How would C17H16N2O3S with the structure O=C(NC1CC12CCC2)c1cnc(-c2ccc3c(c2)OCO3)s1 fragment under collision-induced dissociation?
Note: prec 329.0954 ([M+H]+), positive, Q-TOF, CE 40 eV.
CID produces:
low abundance (below 5%): [232.0068 [C11H6NO3S+], 286.0409 [C14H10N2O3S+]]
less abundant (5-30%): [148.0393, 165.0011, 191.0281 [C9H7N2OS+], 204.0125 [C10H6NO2S+], 219.0238 [C10H7N2O2S+], 261.0332 [C12H9N2O3S+], 301.0647 [C15H13N2O3S+], 329.0965 [C17H17N2O3S+]]
abundant (above 30% of base peak): [148.0221 [C8H6NS+], 176.0173 [C9H6NOS+], 206.0278 [C10H8NO2S+], 249.0334 [C11H9N2O3S+]]
